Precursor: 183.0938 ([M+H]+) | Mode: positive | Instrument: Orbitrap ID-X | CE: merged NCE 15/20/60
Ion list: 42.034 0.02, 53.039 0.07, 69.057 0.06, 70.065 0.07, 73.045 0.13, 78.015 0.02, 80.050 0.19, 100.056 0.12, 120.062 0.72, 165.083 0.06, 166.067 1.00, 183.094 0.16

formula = C6H12F2N2O2
precursor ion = C6H13F2N2O2+
class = Amino acids, peptides, and analogues
groups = carboxylic acid, primary amine
name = Eflornithine
smiles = NCCCC(N)(C(=O)O)C(F)F
